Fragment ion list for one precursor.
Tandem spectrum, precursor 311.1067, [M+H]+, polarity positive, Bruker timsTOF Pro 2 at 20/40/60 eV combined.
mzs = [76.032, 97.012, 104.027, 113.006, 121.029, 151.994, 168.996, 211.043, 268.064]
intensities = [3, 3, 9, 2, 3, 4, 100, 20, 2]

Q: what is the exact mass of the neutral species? 310.0987
Formula, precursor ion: C14H19N2O4S+
Fragment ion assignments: 211.043 C10H11O3S+, 168.996 C7H5O3S+, 104.027 C7H4O+
How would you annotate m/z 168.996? C7H5O3S+
Loss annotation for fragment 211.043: C4H8N2O
MolecularFormula: C14H18N2O4S
Double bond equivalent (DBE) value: 7
Functional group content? amide, lactam, benzene ring
Elucidated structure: CC(C)S(=O)(=O)c1ccccc1C(=O)N1CC(=O)N(C)C1
